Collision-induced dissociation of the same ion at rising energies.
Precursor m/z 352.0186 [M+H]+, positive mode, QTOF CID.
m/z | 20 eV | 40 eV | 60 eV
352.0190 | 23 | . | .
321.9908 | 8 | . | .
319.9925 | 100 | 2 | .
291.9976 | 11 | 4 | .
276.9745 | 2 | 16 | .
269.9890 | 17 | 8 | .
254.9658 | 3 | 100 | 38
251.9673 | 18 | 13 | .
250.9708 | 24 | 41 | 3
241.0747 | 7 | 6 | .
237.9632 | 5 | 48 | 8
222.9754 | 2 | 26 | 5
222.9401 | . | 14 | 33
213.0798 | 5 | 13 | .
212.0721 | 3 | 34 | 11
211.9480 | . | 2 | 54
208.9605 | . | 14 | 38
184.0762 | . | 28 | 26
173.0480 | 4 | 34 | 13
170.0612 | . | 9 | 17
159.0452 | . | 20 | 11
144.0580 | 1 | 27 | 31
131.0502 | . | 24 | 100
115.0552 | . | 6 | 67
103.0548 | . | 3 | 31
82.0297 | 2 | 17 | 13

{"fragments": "319.9925 C14H11BrNO3+; 291.9976 C13H11BrNO2+; 276.9745 C12H8BrNO2+; 254.9658 C10H8BrO3+; 251.9673 C10H7BrNO2+; 250.9708 C11H8BrO2+; 237.9632 C10H7BrO2+; 222.9754 C10H8BrO+", "formula": "C15H14BrNO4", "smiles": "C=CCc1c(C(=O)OC)ccc(Br)c1OCc1ccon1"}
